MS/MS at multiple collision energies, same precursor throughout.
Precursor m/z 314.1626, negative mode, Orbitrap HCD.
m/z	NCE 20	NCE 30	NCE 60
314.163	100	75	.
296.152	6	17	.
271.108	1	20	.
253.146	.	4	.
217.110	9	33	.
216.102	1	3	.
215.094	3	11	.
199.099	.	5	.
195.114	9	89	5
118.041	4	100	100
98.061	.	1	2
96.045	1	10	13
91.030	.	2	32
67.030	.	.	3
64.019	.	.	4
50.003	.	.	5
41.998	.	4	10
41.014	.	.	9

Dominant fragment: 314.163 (C16H20N5O2-) at low energy, 118.041 (C6H4N3-) at high energy.
Adduct	[M-H]-
Formula	C16H21N5O2
Smiles	CC(C)C(NC(=O)C1CCCC(=O)N1)c1nnc2ccccn12
